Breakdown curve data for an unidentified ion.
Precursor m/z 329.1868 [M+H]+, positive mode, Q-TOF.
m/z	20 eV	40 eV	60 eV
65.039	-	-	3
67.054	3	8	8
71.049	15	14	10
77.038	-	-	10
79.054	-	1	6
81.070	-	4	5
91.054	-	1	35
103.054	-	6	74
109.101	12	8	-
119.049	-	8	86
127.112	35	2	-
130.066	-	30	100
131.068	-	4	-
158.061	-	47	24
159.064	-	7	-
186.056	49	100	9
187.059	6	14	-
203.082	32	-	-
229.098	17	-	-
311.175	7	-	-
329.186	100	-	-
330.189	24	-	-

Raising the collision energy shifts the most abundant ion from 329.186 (C19H25N2O3+) to 130.066 (C9H8N+).
Fragments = 229.098 C13H13N2O2+, 203.082 C11H11N2O2+, 186.056 C11H8NO2+, 158.061 C10H8NO+, 130.066 C9H8N+, 127.112 C8H15O+, 109.101 C8H13+, 91.054 C7H7+
Formula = C19H24N2O3
Smiles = Cc1ccc(-c2ocnc2C(=O)NC(C)CCC2CCCO2)cc1
